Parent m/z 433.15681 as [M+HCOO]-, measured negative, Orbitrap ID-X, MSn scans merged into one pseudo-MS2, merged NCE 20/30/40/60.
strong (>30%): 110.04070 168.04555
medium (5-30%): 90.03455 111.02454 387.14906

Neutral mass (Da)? 388.1587
Which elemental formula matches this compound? C24H21FN2O2
Q: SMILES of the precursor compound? O=C(COc1ccc(F)cc1)NCC(c1ccccc1)c1c[nH]c2ccccc12
